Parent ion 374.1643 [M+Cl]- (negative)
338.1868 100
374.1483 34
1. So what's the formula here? C20H25N3O2
2. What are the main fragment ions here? 338.1868 C20H24N3O2-
3. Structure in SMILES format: CCc1ccc(NC(=O)c2ccc(=O)n(CCN3CCCC3)c2)cc1
4. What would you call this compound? N-(4-ETHYLPHENYL)-6-OXO-1-[2-(PYRROLIDIN-1-YL)ETHYL]-1,6-DIHYDROPYRIDINE-3-CARBOXAMIDE
5. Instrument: Orbitrap ID-X
6. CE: NCE 20
